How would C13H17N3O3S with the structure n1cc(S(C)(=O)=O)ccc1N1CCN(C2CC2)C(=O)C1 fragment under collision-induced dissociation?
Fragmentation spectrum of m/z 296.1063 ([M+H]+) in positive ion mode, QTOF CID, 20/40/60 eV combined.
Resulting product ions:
MAJOR (30-100%):
120.0689 / 199.0542 / 268.1125
MODERATE (5-30%):
84.0817 / 119.0605 / 134.0839 / 225.0705 / 296.1067
MINOR (0-5%):
91.0418 / 96.0824 / 185.0389 / 213.0696
